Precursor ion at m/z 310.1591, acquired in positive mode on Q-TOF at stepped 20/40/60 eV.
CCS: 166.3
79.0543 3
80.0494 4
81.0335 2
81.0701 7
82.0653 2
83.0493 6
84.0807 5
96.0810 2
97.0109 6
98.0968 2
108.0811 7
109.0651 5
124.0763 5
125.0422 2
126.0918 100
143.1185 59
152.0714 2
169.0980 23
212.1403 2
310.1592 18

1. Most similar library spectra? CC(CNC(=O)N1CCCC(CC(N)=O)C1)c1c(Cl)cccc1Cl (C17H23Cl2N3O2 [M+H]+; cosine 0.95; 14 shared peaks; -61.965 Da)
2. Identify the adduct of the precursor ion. [M+H]+
3. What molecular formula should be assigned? C15H23N3O2S
4. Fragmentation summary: 169.0980 C8H13N2O2+; 143.1185 C7H15N2O+; 126.0918 C7H12NO+; 108.0811 C7H10N+; 97.0109 C5H5S+; 84.0807 C5H10N+; 83.0493 C5H7O+; 81.0701 C6H9+
5. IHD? 6
6. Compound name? 3-(carbamoylmethyl)-N-[1-(thiophen-3-yl)propan-2-yl]piperidine-1-carboxamide
7. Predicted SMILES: CC(Cc1ccsc1)NC(=O)N1CCCC(CC(N)=O)C1
